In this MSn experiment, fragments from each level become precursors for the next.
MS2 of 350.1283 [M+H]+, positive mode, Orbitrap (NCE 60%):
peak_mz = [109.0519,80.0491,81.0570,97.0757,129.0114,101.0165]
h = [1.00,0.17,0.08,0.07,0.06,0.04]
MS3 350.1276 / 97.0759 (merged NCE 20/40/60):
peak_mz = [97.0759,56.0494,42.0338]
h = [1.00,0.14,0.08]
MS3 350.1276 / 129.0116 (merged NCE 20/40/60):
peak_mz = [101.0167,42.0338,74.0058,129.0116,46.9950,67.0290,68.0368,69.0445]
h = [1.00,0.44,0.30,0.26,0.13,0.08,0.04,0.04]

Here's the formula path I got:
C15H20N5O3S+, minus C10H11N3O3S gives C5H9N2+
C15H20N5O3S+, minus C11H15N3O2 gives C4H5N2OS+
{"formula": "C15H19N5O3S", "smiles": "Cc1cc(C)n(C(CNS(=O)(=O)c2cn(C)cn2)c2ccco2)n1"}
